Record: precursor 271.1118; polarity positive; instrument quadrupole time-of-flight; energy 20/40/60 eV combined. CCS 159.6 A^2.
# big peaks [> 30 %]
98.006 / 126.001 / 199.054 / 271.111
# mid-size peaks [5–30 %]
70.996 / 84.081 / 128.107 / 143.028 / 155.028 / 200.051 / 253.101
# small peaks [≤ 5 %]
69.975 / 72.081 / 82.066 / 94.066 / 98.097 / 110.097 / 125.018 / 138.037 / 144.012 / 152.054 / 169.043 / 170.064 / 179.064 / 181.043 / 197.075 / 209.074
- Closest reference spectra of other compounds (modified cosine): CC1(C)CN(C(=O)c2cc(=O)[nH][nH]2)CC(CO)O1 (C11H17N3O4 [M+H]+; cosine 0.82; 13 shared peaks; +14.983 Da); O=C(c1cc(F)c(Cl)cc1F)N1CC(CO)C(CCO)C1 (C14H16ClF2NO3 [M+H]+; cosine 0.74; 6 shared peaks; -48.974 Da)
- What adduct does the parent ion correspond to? [M+H]+
- Give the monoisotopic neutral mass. 270.1038
- Formulas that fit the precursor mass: C12H15F5O (+0.8 ppm), C12H18N2O3S (+2.6 ppm), C10H20F2N2S2 (+3.4 ppm), C11H21Cl2FN2 (-7.6 ppm); 28 CHNOPSFCl formulas within 10 ppm
- Formula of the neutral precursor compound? C12H18N2O3S
- Exercise: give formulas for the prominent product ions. 199.054 C8H11N2O2S+, 126.001 C5H4NOS+, 98.006 C4H4NS+
- Groups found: amide; alcohol; morpholine
- Which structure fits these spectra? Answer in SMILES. Cc1cc(C(=O)N2CC(CO)OC(C)(C)C2)ns1
- Name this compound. [6,6-dimethyl-4-(5-methyl-1,2-thiazole-3-carbonyl)morpholin-2-yl]methanol
